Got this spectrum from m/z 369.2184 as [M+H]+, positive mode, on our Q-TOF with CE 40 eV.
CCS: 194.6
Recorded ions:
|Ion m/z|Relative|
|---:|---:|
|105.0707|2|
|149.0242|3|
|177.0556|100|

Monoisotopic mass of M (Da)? 368.2100. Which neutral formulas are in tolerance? C22H28N2O3 (+3.1 ppm), C19H32ClF3O (+4.7 ppm), C16H29N6O2P (+5.9 ppm), C12H32N8OS2 (-7.9 ppm); 45 CHNOPSFCl formulas within 10 ppm. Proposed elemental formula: C22H28N2O3. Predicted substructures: amide; tertiary amine; benzene ring. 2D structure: CC(C)N(C)Cc1ccccc1CNC(=O)c1ccc2c(c1)OCCCO2.
